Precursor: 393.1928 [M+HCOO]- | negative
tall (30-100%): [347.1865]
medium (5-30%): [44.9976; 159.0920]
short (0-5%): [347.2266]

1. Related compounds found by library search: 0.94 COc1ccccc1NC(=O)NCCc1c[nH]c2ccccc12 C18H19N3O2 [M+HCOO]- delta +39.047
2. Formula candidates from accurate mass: C21H24N4O (-1.2 ppm), C15H29ClF4N2 (-2.7 ppm), C18H33FOS2 (-3.1 ppm), C18H30F2O2S (+3.3 ppm); 16 CHNOPSFCl formulas within 5 ppm
3. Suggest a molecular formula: C21H24N4O
4. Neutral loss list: CH2O2 (formic acid from the adduct) to 347.1865
5. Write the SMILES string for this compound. Cc1ccc(NC(=O)N2CC(n3c(C(C)C)nc4ccccc43)C2)cc1
6. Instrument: Orbitrap ID-X
7. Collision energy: NCE 20
